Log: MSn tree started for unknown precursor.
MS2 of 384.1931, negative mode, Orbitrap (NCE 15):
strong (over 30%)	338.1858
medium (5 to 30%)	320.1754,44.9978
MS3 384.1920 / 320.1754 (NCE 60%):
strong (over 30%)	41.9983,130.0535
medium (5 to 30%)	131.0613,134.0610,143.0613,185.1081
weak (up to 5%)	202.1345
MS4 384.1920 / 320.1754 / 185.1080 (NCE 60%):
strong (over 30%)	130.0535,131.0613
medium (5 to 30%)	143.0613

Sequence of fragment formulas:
C21H26N3O4-, minus CH4O3 gives C20H22N3O-, minus C8H9NO gives C12H13N2-
Ionized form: [M+HCOO]-
Based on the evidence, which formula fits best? C20H25N3O2
Proposed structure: O=C(NCCCCCC(=O)Nc1ccccc1N)c1ccc(C)cc1
